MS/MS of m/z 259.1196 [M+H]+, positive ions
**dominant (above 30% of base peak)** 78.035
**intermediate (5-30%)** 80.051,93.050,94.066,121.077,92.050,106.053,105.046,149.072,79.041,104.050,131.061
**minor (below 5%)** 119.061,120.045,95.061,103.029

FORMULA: C13H14N4O2
FRAGMENTS: 149.072 C8H9N2O+; 121.077 C7H9N2+; 106.053 C6H6N2+; 105.046 C6H5N2+; 104.050 C7H6N+; 92.050 C6H6N+; 80.051 C5H6N+; 78.035 C5H4N+
SMILES: c1ccnc(NC(=O)c2cccnc2N(C)C)c1O
INSTRUMENT: Bruker timsTOF Pro 2
COLLISION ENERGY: 60 eV
CCS: 155.7
